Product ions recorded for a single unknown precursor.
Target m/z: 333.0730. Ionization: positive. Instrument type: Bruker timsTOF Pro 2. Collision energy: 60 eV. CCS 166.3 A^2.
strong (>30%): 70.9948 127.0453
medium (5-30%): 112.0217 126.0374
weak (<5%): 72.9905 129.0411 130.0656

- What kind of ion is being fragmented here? [M+H]+
- Which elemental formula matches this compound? C16H16N2O2S2
- Library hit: 5-{[(2-ethyl-1,3-thiazol-4-yl)methanesulfinyl]methyl}-3-phenyl-1,2-oxazole
- Compound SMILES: c1(-c2ccccc2)cc(CS(=O)Cc2csc(CC)n2)on1
